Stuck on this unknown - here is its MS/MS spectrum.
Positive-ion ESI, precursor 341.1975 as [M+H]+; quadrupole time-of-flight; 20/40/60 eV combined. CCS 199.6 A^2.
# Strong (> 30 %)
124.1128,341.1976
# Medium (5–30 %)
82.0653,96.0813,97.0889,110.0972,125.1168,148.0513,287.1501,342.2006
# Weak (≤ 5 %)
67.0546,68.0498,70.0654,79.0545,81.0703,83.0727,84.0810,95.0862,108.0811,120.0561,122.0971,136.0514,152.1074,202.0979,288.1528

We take [M+H]+, so the intact neutral weighs 341.1975 - 1.0073 = 340.1902 Da.
Of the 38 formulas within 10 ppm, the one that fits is C19H24N4O2 (+0.9 ppm, RDBE 10).
Top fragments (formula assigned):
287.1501 C15H19N4O2+, loss of C4H6
148.0513 C7H6N3O+, loss of C12H19NO
124.1128 C8H14N+, loss of C11H11N3O2
110.0972 C7H12N+, loss of C12H13N3O2
96.0813 C6H10N+, loss of C13H15N3O2
Which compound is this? 5-{3-[6-(cyclopropylmethoxy)pyridin-3-yl]-1,2,4-oxadiazol-5-yl}-1-azabicyclo[3.3.1]nonane, C19H24N4O2, SMILES c1cc(OCC2CC2)ncc1-c1noc(C23CCCN(CCC2)C3)n1.
Note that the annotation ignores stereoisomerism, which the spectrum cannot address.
